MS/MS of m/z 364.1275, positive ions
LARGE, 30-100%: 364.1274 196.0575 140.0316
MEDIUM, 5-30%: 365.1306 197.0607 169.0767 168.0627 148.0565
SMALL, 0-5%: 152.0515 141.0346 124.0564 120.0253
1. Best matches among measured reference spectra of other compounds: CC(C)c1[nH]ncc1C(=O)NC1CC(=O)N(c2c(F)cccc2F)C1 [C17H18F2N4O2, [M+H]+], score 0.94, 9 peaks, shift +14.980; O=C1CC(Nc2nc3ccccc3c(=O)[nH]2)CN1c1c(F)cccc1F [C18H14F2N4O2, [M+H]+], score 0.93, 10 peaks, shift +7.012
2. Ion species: [M+H]+
3. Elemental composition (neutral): C18H16F3N3O2
4. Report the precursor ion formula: C18H17F3N3O2+
5. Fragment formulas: 169.0767 C8H10FN2O+
6. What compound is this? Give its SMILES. O=C(CCc1cncc(F)c1)NC1CC(=O)N(c2c(F)cccc2F)C1
7. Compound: N-[1-(2,6-difluorophenyl)-5-oxopyrrolidin-3-yl]-3-(5-fluoropyridin-3-yl)propanamide
8. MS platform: Bruker timsTOF Pro 2
9. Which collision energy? stepped 20/40/60 eV
10. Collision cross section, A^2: 172.5
